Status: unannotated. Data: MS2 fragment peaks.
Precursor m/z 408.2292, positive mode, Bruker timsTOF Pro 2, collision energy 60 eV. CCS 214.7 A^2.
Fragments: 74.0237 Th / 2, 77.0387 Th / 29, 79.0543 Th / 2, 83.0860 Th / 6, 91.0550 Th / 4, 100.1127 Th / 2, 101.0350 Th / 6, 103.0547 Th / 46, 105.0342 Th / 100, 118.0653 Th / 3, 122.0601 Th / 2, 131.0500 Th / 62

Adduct [M+H]+ -> M = 408.2292 - 1.0073 = 407.2219 Da
Even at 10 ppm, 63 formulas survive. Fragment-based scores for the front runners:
C21H30FN3O4 -0.3 ppm, 100%
C15H31FN7O3P +2.3 ppm, 100%
C24H29N3O3 +2.5 ppm, 100%
C18H30N7O2P +5.1 ppm, 100%
C21H33N3O3S -5.7 ppm, 100%
Parsimony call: C24H29N3O3 (+2.5 ppm, RDBE 12) beats C21H30FN3O4, which covers the fragments equally but needs more heteroatom kinds.
The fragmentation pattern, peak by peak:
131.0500 C9H7O+, loss of C15H23N3O2
105.0342 C7H5O+, loss of C17H25N3O2; benzoyl
103.0547 C8H7+, loss of C16H23N3O3
83.0860 C6H11+, loss of C18H19N3O3
77.0387 C6H5+, loss of C18H25N3O3; phenyl
Formula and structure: C24H29N3O3; O=C(CC(NC(=O)c1ccccc1)c1ccccc1)NCC(=O)NC1CCCCC1
